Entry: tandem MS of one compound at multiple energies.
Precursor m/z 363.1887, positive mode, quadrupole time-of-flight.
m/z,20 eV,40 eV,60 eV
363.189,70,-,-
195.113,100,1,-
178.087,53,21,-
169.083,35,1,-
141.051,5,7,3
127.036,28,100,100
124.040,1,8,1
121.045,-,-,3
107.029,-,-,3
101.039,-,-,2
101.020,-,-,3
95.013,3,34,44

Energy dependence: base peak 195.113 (C10H15N2O2+) at low CE -> 127.036 (C7H5F2+) at high CE.
Give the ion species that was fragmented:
[M+H]+
Which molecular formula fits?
C20H24F2N2O2
Elucidated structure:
Fc1ccc(F)cc1C(NC1CCN(C(=O)c2ccco2)CC1)C(C)C
Annotated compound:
N-[1-(2,5-difluorophenyl)-2-methylpropyl]-1-(furan-2-carbonyl)piperidin-4-amine
